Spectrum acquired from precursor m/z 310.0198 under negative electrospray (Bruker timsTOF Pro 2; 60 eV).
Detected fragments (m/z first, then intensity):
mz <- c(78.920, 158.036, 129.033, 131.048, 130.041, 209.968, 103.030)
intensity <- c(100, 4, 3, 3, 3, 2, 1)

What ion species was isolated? [M-H]-. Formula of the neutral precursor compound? C12H14BrN3O2. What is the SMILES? CC(C)OCC(=O)Nc1ncc2[nH]ccc2c1Br. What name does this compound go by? N-{4-bromo-1H-pyrrolo[2,3-c]pyridin-5-yl}-2-(propan-2-yloxy)acetamide.
